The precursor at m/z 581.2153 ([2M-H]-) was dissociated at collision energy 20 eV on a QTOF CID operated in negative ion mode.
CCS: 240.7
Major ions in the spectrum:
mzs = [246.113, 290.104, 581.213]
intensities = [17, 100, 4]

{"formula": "C15H17NO5", "fragments": "290.104 C15H16NO5-; 246.113 C14H16NO3-", "groups": "carboxylic acid, amide, furan", "smiles": "O=C(O)c1ccc(C(=O)NC2C3CCOC3C23CCC3)o1"}
